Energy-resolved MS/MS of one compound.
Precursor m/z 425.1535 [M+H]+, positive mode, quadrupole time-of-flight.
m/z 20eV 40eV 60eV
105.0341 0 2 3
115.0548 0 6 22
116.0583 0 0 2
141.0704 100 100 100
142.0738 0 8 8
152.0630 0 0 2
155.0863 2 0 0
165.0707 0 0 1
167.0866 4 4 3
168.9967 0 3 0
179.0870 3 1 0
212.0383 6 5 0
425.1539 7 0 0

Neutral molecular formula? C23H24N2O4S. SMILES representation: CCNS(=O)(=O)c1cccc(C(=O)N2CC(OCc3cccc4ccccc34)C2)c1.
